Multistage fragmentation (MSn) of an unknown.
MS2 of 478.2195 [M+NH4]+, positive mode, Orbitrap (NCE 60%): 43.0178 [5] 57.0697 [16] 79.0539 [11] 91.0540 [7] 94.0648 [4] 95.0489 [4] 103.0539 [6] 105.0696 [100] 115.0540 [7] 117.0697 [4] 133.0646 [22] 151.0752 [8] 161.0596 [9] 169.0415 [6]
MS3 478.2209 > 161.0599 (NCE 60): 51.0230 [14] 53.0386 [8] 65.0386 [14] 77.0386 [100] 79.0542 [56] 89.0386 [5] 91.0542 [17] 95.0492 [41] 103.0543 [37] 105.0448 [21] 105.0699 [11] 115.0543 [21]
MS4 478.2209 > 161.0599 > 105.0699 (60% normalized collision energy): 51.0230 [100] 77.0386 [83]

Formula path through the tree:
C22H37ClNO8+ -(C12H28ClNO6)-> C10H9O2+ -(C2O2)-> C8H9+
{"formula": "C22H33ClO8", "class": "Monoterpenoids", "smiles": "CC(=O)OC1CC2C(COC(=O)CC(C)C)=COC(OC(=O)CC(C)C)C2C1(O)CCl", "name": "Chlorovaltrate K"}
